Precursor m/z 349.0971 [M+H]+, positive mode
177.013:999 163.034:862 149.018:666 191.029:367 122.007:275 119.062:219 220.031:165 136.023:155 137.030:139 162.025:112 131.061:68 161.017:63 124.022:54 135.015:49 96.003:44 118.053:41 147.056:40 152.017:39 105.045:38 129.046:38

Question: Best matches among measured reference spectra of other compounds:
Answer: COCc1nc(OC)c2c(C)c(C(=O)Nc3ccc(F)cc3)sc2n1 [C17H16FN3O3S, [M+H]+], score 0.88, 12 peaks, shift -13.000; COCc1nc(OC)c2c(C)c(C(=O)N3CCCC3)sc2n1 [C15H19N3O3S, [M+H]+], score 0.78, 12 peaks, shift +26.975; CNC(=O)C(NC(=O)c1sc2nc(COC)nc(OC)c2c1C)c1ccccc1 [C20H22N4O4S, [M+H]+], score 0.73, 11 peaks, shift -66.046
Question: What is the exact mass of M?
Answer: 348.0892
Question: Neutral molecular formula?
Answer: C15H16N4O4S
Question: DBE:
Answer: 10
Question: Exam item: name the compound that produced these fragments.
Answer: 4-methoxy-2-(methoxymethyl)-5-methyl-N-(3-methyl-1,2-oxazol-4-yl)thieno[2,3-d]pyrimidine-6-carboxamide
Question: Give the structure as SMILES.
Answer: COCc1nc(OC)c2c(C)c(C(=O)Nc3conc3C)sc2n1
Question: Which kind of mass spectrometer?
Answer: Bruker timsTOF Pro 2
Question: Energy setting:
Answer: 60 eV
Question: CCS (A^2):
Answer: 184.4
